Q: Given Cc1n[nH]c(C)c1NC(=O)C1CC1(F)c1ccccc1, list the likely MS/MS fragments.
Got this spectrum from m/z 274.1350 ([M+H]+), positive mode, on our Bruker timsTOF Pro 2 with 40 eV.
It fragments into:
77.0394 6
91.0549 6
95.0611 20
103.0552 8
105.0342 8
110.0718 20
115.0551 100
117.0707 12
127.0546 5 C10H7+
130.0657 10
133.0459 5 C9H6F+
135.0613 30 C9H8F+
138.0671 14 C6H8N3O+
144.0811 5 C10H10N+
158.0609 6 C10H8NO+
167.0742 6 C9H10FNO+
168.0812 6
209.1080 8
210.1042 5
226.1338 6 C14H16N3+
Ion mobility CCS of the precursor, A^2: 169.2
